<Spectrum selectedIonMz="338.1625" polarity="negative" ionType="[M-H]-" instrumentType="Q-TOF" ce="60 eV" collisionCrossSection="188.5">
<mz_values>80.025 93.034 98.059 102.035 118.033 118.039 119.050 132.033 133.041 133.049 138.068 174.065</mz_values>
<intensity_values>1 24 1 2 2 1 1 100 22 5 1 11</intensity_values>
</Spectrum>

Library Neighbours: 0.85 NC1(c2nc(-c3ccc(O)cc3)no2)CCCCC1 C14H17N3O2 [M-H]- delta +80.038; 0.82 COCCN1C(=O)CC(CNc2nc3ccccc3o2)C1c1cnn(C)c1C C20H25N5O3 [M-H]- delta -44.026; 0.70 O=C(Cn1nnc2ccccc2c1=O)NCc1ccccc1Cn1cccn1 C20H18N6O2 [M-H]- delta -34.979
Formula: C18H21N5O2
Rdbe: 11
Smiles: CC1CC(NC(=O)CCc2cn[nH]c2)CN1c1nc2ccccc2o1
